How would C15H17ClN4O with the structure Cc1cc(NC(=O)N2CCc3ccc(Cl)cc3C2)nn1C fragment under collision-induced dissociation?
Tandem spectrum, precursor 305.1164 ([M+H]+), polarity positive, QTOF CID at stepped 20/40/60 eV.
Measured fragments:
strong (>30%): 138.0666 [C6H8N3O+] 168.0580 [C9H11ClN+] 305.1169 [C15H18ClN4O+]
medium (5-30%): 110.0716 [C5H8N3+] 117.0584 [C8H7N+] 132.0811 [C9H10N+] 133.0887 [C9H11N+] 139.0314 [C8H8Cl+]
weak (<5%): 103.0546 [C8H7+] 115.0548 [C9H7+] 116.0621 [C9H8+] 151.0312 [C9H8Cl+] 176.0267 [C10H7ClN+] 194.0376 [C10H9ClNO+]
Ion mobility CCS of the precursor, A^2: 175.9
